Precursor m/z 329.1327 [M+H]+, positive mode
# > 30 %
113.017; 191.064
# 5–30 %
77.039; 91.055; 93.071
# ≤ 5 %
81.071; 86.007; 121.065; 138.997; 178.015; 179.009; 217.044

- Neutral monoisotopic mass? 328.1245
- Possible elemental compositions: C9H22FN6O2PS (+2.3 ppm), C18H20N2O2S (+2.7 ppm), C20H21ClO2 (+7.4 ppm), C19H21O3P (+7.9 ppm), C12H25O8P (-10.0 ppm); 62 CHNOPSFCl formulas within 10 ppm
- Write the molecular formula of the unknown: C18H20N2O2S
- Which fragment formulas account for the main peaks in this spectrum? 191.064 C10H11N2S+; 138.997 C5H3N2OS+; 113.017 C4H5N2S+; 93.071 C7H9+; 91.055 C7H7+; 77.039 C6H5+
- Give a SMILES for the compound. C(=O)(Nc1nc(Cc2ccccc2)cs1)C1CC12CCOCC2
- Which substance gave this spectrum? N-(4-benzyl-1,3-thiazol-2-yl)-6-oxaspiro[2.5]octane-1-carboxamide
- Which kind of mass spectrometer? Bruker timsTOF Pro 2
- CE: 40 eV
- CCS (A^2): 180.2
